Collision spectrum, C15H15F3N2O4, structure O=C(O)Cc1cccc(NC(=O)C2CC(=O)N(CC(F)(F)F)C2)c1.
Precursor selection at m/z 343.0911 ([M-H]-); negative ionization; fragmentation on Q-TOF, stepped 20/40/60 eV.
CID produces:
strong (>30%): 299.102 [C14H14F3N2O2-] 188.072 [C11H10NO2-]
medium (5-30%): 160.076 [C10H10NO-] 343.089 [C15H14F3N2O4-] 279.094 [C14H13F2N2O2-] 279.090
weak (<5%): 180.025 172.018 160.019 160.022 [C6H4F2NO2-] 112.019 [C8H2N-]
Collision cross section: 178.8
